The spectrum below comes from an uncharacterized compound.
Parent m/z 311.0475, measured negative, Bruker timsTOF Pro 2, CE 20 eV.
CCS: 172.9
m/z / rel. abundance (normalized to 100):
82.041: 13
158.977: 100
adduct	[M-H]-
fragments	158.977 C7H5Cl2-; 82.041 C3H4N3-
formula	C13H14Cl2N4O
rdbe	8
groups	amide; benzene ring; aryl chloride
smiles	Cc1nncn1CCNC(=O)Cc1cc(Cl)ccc1Cl
